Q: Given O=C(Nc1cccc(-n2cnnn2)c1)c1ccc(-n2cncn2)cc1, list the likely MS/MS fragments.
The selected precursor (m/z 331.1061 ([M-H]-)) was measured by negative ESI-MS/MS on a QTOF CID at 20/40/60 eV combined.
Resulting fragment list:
**dominant (above 30% of base peak)** 158.036	303.100	331.107
**intermediate (5-30%)** 276.090	144.057	115.030	68.027	117.046	131.049	143.049
**minor (below 5%)** 132.057	104.038
CCS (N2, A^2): 181.3
